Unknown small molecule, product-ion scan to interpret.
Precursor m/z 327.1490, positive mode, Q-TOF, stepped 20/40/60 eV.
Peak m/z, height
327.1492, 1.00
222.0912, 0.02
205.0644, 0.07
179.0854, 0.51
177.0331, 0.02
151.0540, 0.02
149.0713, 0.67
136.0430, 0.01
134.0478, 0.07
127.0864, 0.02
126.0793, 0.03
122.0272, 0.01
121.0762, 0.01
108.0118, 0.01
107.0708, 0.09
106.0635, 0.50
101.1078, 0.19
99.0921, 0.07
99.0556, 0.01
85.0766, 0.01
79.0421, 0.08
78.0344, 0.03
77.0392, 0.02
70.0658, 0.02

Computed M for [M+H]+: 327.1490 - 1.0073 = 326.1417
With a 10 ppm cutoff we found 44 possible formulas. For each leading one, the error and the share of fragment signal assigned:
C22H18N2O -0.6 ppm, 75%
C12H16F2N8O +0.6 ppm, 76%
C14H22N4O3S +1.4 ppm, 100%
C19H19FN2O2 -4.1 ppm, 76%
C15H23N2O4P +6.7 ppm, 75%
C14H22N4O3S is favoured by the fragmentation data (+1.4 ppm; RDBE 6).
The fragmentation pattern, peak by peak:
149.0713 C8H9N2O+, loss of C6H14N2O2S
134.0478 C7H6N2O+, loss of C7H17N2O2S
106.0635 C7H8N+, loss of C7H15N3O3S
101.1078 C5H13N2+, loss of C9H10N2O3S
79.0421 C5H5N+, loss of C9H18N3O3S
Fragment-to-structure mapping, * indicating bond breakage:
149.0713 *C(=O)NC(C)c1cccnc1
134.0478 *C(=O)NC(*)c1cccnc1
106.0635 *C(C)c1cccnc1
101.1078 *N1CCCN(*)CC1
The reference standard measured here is 4-methanesulfonyl-N-[1-(pyridin-3-yl)ethyl]-1,4-diazepane-1-carboxamide, C14H22N4O3S, CC(NC(=O)N1CCCN(S(C)(=O)=O)CC1)c1cccnc1.
